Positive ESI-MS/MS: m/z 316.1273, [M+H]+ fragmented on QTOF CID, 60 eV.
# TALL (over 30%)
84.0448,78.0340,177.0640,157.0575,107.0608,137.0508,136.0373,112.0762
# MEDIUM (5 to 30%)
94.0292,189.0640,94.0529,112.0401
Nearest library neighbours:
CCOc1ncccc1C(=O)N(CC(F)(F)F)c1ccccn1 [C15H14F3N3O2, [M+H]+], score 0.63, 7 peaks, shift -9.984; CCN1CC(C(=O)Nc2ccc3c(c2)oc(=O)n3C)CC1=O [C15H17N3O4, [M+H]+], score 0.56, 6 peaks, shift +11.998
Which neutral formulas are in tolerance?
C9H22N3O7P (+1.5 ppm), C14H16F3N3O2 (+1.8 ppm), C20H14FN3 (+9.0 ppm); 43 CHNOPSFCl formulas within 10 ppm
Top-ranked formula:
C14H16F3N3O2
Sum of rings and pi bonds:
7
Predicted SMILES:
c1(N(CC(F)(F)F)C(=O)C2CC(=O)N(CC)C2)ccccn1
